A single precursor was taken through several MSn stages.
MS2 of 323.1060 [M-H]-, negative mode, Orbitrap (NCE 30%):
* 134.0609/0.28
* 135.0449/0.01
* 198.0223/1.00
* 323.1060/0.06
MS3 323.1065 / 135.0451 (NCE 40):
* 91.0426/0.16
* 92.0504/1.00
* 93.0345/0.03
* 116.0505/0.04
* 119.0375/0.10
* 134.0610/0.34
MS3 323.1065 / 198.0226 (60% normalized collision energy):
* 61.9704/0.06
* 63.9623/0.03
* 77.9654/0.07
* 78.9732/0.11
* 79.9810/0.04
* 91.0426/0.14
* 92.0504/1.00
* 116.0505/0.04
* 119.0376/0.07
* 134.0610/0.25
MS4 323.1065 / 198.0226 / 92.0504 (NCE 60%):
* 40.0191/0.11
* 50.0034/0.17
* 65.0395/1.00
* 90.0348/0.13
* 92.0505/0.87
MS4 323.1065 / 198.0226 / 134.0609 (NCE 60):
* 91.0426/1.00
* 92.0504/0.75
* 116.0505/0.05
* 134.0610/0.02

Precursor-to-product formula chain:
C15H19N2O4S-, minus C7H11NO gives C8H8NO3S-, minus C2H2O3S gives C6H6N-
{"formula": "C15H20N2O4S", "class": "Organic oxygen compounds > Organooxygen compounds > Carbonyl compounds", "smiles": "CC(=O)c1ccc(S(=O)(=O)NC(=O)NC2CCCCC2)cc1", "name": "acetohexamide"}
